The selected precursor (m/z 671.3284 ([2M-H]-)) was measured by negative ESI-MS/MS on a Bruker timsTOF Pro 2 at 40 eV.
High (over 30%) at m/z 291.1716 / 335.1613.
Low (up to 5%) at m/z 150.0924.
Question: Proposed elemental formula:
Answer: C17H24N2O5
Question: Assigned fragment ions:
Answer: 335.1613 C17H23N2O5-; 291.1716 C16H23N2O3-
Question: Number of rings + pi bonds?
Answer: 7
Question: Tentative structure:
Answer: CC(C)Cc1cc(C(=O)NC(C(=O)O)C2CCCOC2)cc(O)n1
